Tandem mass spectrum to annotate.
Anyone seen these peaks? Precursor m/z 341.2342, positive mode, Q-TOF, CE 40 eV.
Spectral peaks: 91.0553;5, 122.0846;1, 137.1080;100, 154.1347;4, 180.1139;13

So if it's [M+H]+, the molecule itself is 341.2342 - 1.0073 = 340.2269 Da.
Note: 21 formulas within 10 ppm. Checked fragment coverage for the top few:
C17H29FN4O2 -1.6 ppm, 100%
C20H28N4O +1.8 ppm, 100%
C13H25FN10 +6.3 ppm, 100%
Candidates C20H28N4O and C13H25FN10 share identical fragment coverage; final call C20H28N4O (+1.8 ppm, RDBE 9).
MS2 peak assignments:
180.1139 C9H14N3O+, loss of C11H15N
154.1347 C8H16N3+, loss of C12H13NO
137.1080 C8H13N2+, loss of C12H16N2O
91.0553 C7H7+, loss of C13H22N4O; benzyl/tropylium
Possible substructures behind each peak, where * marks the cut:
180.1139 *C(=O)NCCc1c(C)nn(C)c1C
154.1347 *NCCc1c(C)nn(C)c1C
137.1080 *CCc1c(C)nn(C)c1C
91.0553 *C(*)c1ccccc1
The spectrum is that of 3-[(3-phenylcyclobutyl)methyl]-1-[2-(1,3,5-trimethyl-1H-pyrazol-4-yl)ethyl]urea, C20H28N4O, SMILES Cc1nn(C)c(C)c1CCNC(=O)NCC1CC(c2ccccc2)C1.
